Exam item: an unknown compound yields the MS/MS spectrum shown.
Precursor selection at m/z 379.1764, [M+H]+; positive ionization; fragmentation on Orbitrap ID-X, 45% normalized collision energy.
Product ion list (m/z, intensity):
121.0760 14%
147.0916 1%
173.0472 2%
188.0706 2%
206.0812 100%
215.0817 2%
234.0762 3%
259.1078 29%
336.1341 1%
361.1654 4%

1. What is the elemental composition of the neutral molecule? C21H22N4O3
2. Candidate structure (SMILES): COc1ccc2nc(C(=O)N3CCN(c4ccccn4)CC3)cc(OC)c2c1
